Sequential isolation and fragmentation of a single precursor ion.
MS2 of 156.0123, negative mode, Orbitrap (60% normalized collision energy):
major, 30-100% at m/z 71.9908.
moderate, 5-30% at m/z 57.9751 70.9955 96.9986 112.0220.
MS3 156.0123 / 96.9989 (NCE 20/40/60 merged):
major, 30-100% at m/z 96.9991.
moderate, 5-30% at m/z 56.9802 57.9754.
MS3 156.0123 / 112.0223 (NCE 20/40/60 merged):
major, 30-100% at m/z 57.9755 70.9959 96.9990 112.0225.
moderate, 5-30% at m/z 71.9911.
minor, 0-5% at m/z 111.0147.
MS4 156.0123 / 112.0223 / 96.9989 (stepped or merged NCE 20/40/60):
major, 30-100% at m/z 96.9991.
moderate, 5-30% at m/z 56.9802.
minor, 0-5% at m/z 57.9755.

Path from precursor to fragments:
C6H6NO2S-, minus C2H3O2 gives C4H3NS-
C6H6NO2S-, minus CO2 gives C5H6NS-, minus CH3 gives C4H3NS-
Ion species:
[M-H]-
Empirical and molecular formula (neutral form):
C6H7NO2S
Top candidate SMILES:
Cc1nsc(C)c1C(=O)O
